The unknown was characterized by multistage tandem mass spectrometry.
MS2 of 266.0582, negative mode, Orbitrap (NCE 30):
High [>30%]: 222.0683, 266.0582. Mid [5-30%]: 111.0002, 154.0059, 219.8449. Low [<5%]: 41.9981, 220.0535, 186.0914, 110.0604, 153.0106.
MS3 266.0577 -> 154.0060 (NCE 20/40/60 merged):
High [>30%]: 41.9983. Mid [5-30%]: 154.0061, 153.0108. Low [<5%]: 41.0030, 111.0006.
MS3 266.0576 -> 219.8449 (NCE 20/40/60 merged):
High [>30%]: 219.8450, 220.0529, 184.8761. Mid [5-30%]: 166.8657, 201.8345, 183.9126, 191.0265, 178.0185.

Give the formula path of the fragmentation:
C13H13ClNO3- -(C6H8O2)-> C7H5ClNO-
Give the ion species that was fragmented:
[M-H]-
Formula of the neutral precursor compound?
C13H14ClNO3
Proposed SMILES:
O=C(O)C1CCN(C(=O)c2ccc(Cl)cc2)CC1
